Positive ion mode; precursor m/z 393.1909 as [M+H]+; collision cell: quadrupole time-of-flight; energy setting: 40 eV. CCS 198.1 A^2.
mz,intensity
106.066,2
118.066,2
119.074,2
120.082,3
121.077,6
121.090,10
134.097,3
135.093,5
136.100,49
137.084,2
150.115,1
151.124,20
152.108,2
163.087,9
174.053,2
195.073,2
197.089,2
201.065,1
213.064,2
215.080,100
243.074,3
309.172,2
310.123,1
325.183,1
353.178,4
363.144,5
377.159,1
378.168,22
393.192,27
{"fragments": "378.168 C19H21F3N4O+, 363.144 C18H18F3N4O+, 353.178 C20H22FN4O+, 215.080 C10H10F3N2+, 163.087 C9H11N2O+", "formula": "C20H23F3N4O", "smiles": "Cc1nc2c(c(C(F)(F)F)n1)CC(C(=O)Nc1cccc(N(C)C)c1C)CC2"}
